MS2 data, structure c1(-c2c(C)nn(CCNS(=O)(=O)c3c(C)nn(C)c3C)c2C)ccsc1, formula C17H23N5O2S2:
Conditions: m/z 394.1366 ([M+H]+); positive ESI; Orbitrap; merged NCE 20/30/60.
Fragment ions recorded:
| m/z | rel. int. | ion |
|---|---|---|
| 284.0524 | 100 | C11H14N3O2S2+ |
| 191.0638 | 54 | C10H11N2S+ |
| 111.0914 | 25 | C6H11N2+ |
| 56.0494 | 14 |  |
| 220.0904 | 12 | C11H14N3S+ |
| 394.1359 | 12 | C17H24N5O2S2+ |
| 173.0380 | 11 | C6H9N2O2S+ |
| 109.0105 | 10 |  |
| 150.0361 | 4 |  |
| 216.0630 | 3 |  |
| 125.0708 | 2 |  |
